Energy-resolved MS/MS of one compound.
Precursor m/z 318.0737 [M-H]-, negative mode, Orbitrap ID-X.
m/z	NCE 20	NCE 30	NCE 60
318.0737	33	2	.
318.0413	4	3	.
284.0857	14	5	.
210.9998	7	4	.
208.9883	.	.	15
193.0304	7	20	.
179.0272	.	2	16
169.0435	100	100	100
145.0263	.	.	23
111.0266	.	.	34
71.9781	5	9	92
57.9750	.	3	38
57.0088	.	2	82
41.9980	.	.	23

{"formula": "C15H17N3OS2", "smiles": "CCc1cc(C(=O)NNC(=S)NCc2ccccc2)cs1"}
